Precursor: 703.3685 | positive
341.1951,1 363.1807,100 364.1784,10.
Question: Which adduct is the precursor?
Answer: [2M+Na]+
Question: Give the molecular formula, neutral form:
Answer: C19H24N4O2
Question: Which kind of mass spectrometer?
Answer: Bruker timsTOF Pro 2
Question: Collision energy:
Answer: 40 eV
Question: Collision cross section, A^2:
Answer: 253.2
